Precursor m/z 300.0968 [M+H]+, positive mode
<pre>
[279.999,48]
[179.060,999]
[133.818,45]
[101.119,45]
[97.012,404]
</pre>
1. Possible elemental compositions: C13H15F2N3OS (-2.9 ppm), C12H23Cl2NOS (+6.0 ppm), C11H23ClNO2PS (+6.6 ppm); 41 CHNOPSFCl formulas within 10 ppm
2. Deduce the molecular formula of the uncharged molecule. C13H15F2N3OS
3. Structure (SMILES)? Cc1nc(-c2cc(C(=O)NCC(C)(F)F)n(C)c2)cs1
4. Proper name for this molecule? N-(2,2-difluoropropyl)-1-methyl-4-(2-methyl-1,3-thiazol-4-yl)-1H-pyrrole-2-carboxamide
5. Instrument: Bruker timsTOF Pro 2
6. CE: 40 eV
7. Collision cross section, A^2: 186.3
